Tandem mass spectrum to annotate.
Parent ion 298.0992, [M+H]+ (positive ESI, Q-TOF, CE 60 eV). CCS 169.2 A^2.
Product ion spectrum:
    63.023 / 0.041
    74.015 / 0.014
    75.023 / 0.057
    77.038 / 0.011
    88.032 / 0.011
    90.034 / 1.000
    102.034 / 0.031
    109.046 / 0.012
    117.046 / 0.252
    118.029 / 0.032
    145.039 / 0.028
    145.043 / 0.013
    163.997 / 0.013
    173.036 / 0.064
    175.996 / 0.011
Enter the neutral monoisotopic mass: 297.0914
Formula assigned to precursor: C16H13FN3O2+
Propose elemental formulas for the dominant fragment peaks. 173.036 C9H5N2O2+, 118.029 C7H4NO+, 102.034 C7H4N+, 90.034 C6H4N+, 75.023 C6H3+
The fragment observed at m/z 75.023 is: C6H3+
What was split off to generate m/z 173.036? C7H8FN
Elemental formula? C16H12FN3O2
In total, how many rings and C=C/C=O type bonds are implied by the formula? 12
Q: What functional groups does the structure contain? amide; benzene ring; aryl fluoride
Give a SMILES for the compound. Cc1ccc(F)cc1NC(=O)c1cccc(-c2ncon2)c1
